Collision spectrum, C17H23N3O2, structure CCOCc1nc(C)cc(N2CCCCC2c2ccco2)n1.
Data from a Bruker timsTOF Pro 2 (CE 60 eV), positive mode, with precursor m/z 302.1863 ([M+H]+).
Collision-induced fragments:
```text
- 77.040 | 1.00 <C6H5+>
- 107.061 | 0.93 <C6H7N2+>
- 123.080 | 0.90 <C8H11O+>
- 91.055 | 0.78 <C7H7+>
- 148.088 | 0.70 <C8H10N3+>
- 83.061 | 0.67
- 150.104 | 0.61 <C8H12N3+>
- 79.055 | 0.58 <C6H7+>
- 186.104 | 0.53 <C11H12N3+>
- 172.087 | 0.51 <C10H10N3+>
- 119.061 | 0.49 <C7H7N2+>
- 160.089 | 0.47 <C9H10N3+>
- 198.104 | 0.46 <C12H12N3+>
- 115.055 | 0.45 <C9H7+>
- 105.071 | 0.43 <C8H9+>
- 122.072 | 0.42 <C6H8N3+>
```
Ion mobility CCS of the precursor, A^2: 176.0
